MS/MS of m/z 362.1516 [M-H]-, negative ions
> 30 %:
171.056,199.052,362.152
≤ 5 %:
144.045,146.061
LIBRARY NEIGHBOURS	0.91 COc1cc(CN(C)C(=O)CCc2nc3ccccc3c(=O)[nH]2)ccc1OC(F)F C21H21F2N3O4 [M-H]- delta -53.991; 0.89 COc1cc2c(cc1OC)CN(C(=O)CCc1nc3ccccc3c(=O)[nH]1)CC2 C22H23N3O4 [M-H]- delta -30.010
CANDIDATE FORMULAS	C21H21N3O3 (+1.6 ppm), C16H30ClN3S2 (+5.3 ppm), C10H23F2N5O7 (+6.4 ppm); 69 CHNOPSFCl formulas within 10 ppm
FORMULA	C21H21N3O3
PRECURSOR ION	C21H20N3O3-
SMILES	c1ccc2c(=O)[nH]c(CCC(=O)N3CCc4ccc(OC)cc4C3)nc2c1
INSTRUMENT	Bruker timsTOF Pro 2
COLLISION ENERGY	stepped 20/40/60 eV
CCS	185.1
